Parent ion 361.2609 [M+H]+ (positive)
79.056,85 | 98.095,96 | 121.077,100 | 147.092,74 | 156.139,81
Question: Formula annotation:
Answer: C20H32N4O2
Question: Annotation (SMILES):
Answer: CC(O)CN1CCC(CN(C)C(=O)c2cc(N3CCCC3)ccn2)CC1
Question: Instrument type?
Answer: Bruker timsTOF Pro 2
Question: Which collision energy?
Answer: 60 eV
